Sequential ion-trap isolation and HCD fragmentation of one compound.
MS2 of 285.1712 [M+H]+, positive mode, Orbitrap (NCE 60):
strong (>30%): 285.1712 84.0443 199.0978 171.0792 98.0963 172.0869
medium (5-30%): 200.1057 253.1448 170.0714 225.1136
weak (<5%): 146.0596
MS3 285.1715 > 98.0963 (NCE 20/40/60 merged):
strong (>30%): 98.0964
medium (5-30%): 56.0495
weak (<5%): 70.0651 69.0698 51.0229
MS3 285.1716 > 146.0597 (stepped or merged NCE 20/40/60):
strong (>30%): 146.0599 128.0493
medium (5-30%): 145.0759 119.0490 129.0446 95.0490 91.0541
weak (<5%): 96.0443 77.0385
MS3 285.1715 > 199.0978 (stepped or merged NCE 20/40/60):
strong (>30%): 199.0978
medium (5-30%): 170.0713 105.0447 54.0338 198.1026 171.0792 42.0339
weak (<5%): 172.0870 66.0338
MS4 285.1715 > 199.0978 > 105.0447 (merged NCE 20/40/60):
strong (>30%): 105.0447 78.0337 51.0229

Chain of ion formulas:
C16H21N4O+ -(C10H9N3O)-> C6H12N+
C16H21N4O+ -(C5H10O)-> C11H11N4+ -(C5H6N2)-> C6H5N2+
Deduce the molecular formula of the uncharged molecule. C16H20N4O. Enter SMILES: Cc1cc(N2CCC(CO)CC2)nc(-c2cccnc2)n1.
